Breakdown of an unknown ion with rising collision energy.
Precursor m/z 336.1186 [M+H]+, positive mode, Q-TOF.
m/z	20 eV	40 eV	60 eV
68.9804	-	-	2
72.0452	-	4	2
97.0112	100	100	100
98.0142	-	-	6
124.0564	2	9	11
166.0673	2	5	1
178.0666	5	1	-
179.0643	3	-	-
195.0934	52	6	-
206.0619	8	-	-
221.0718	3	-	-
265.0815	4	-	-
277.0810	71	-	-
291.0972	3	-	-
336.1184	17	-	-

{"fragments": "277.0810 C14H14FN2OS+; 195.0934 C10H12FN2O+; 124.0564 C7H7FN+", "formula": "C16H18FN3O2S", "smiles": "NC(=O)CCN(CC(=O)NCc1cccs1)c1ccc(F)cc1"}
